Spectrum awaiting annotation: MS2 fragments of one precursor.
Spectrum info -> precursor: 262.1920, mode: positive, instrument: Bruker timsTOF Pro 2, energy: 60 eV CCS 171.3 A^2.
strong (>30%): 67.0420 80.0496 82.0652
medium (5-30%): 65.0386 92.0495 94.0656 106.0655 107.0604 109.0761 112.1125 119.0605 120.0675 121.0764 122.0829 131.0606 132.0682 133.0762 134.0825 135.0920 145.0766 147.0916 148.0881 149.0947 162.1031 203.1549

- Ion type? [M+H]+
- What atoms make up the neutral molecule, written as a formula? C15H23N3O
- SMILES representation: CC(=O)N1CCc2nc(CCC(C)(C)C)ncc2C1
